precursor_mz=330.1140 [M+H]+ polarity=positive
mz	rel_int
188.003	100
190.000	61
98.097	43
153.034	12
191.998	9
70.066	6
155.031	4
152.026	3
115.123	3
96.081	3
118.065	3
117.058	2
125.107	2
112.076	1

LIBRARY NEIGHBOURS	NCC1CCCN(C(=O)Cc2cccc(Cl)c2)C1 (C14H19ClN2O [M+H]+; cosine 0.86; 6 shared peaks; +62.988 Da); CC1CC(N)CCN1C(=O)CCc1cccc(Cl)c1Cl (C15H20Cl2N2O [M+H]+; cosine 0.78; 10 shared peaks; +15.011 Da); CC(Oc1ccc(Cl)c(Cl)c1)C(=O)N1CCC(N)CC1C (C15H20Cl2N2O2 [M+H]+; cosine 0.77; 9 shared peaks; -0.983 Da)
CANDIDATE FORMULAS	C10H17F6NO4 (+1.7 ppm), C15H21Cl2N3O (+1.7 ppm), C7H17F5N5O2P (+8.3 ppm), C13H14F3N5O2 (-9.8 ppm); 62 CHNOPSFCl formulas within 10 ppm
FORMULA	C15H21Cl2N3O
PRECURSOR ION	C15H22Cl2N3O+
GROUPS	amide, tertiary amine, aniline nitrogen, benzene ring, piperidine, aryl chloride
SMILES	CC(Nc1ccc(Cl)cc1Cl)C(=O)NC1CCN(C)CC1
INSTRUMENT	Bruker timsTOF Pro 2
COLLISION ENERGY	40 eV
CCS	179.5
